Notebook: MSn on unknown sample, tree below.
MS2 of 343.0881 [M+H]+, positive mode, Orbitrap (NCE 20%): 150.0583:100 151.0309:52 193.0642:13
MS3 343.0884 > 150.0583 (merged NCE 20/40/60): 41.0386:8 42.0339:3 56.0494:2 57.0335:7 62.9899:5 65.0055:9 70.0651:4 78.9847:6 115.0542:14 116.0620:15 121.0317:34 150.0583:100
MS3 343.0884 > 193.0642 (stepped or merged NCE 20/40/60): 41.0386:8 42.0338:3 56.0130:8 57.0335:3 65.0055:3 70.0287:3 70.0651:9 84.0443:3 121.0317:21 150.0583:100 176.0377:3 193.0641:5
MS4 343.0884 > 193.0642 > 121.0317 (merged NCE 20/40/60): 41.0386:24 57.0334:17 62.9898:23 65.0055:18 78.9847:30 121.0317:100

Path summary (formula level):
C15H20ClN2O3S+ -(C10H8ClNO)-> C5H12NO2S+
C15H20ClN2O3S+ -(C9H7Cl)-> C6H13N2O3S+ -(C2H4N2O)-> C4H9O2S+
1. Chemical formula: C15H19ClN2O3S
2. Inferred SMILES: O=C(NC1CCc2c(Cl)cccc21)N1CCCS(=O)(=O)CC1
